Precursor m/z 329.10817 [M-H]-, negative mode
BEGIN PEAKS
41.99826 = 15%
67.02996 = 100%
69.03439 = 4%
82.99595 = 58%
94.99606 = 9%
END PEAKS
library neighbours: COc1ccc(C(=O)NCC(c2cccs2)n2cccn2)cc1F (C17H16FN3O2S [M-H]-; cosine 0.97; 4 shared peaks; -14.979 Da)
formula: C16H18N4O2S
precursor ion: C16H17N4O2S-
fragments: 82.99595 C4H3S-, 67.02996 C3H3N2-, 41.99826 CNO-
rdbe: 10
groups: amide; thiophene; pyrazole
smiles: Cc1noc(C)c1CC(=O)NCC(c1cccs1)n1cccn1
instrument: Orbitrap ID-X
collision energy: NCE 60%
